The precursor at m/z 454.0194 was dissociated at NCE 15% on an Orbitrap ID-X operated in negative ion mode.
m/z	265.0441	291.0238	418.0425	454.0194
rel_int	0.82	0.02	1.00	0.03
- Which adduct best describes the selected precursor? [M+Cl]-
- Formulas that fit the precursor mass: C11H11ClFN9O6 (-1.2 ppm), C14H10ClN9O5 (+1.6 ppm), C19H15ClFN3O3S (-1.6 ppm), C14H18ClN5O4S2 (+2.7 ppm), C9H15F6N5O3S2 (-4.9 ppm); 128 CHNOPSFCl formulas within 5 ppm
- Deduce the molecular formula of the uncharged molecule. C19H15ClFN3O3S
- Functional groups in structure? aniline nitrogen, sulfonamide, urea, benzene ring, aryl fluoride, aryl chloride
- Best-matching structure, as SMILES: O=C(Nc1ccc(Cl)cc1)Nc1ccc(S(=O)(=O)Nc2ccc(F)cc2)cc1
